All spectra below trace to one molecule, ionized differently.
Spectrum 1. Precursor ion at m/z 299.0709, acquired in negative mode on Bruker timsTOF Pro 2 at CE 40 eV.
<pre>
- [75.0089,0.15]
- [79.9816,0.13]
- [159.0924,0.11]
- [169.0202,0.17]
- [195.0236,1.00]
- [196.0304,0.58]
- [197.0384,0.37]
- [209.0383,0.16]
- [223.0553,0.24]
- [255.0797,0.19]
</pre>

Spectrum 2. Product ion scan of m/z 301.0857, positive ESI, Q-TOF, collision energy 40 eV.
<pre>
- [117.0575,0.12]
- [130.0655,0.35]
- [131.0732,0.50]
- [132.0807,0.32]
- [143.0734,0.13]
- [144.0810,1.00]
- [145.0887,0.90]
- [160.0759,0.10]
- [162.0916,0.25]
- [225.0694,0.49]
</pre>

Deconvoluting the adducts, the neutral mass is 300.0782 from 299.0709 as [M-H]-, 300.0784 from 301.0857 as [M+H]+.
Question: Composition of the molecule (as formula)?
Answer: C12H16N2O5S
Question: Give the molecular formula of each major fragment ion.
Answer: from the [M+H]+ precursor, 225.0694 C10H13N2O2S+; 145.0887 C10H11N+; 144.0810 C10H10N+; 131.0732 C9H9N+; 130.0655 C9H8N+
Question: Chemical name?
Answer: 2-[2-(6-sulfamoyl-2,3-dihydro-1H-indol-1-yl)ethoxy]acetic acid
Question: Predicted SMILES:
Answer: NS(=O)(=O)c1ccc2c(c1)N(CCOCC(=O)O)CC2
